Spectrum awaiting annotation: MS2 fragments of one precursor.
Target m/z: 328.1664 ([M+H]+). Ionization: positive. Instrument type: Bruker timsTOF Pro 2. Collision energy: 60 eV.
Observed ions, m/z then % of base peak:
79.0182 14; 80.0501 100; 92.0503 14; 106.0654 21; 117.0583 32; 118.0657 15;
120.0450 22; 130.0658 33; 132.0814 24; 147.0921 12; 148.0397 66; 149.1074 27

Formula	C18H21N3O3
Smiles	COC(=O)c1c(C)[nH]c(C(=O)N2CCCC2c2cccnc2)c1C
